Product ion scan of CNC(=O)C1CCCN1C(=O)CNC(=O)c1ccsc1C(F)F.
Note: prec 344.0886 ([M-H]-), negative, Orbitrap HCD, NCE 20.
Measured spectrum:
MINOR, up to 5%: 132.9924 [C5H3F2S-]	165.0663 [C8H9N2O2-]	169.0976 [C8H13N2O2-]	210.0878	287.0667 [C12H13F2N2O2S-] | INTERMEDIATE, 5 to 30%: 114.0556	127.0872 [C6H11N2O-]	135.9857 [C6H2NOS-]	138.0013	150.0013	167.0820 [C8H11N2O2-]	170.0076 [C7H5FNOS-]	190.0138	229.0433	247.0542 [C12H11N2O2S-]	286.0651 [C14H12N3O2S-] | DOMINANT, over 30%: 153.0663 [C7H9N2O2-]	215.9930	304.0758 [C14H14N3O3S-]	344.0882 [C14H16F2N3O3S-]
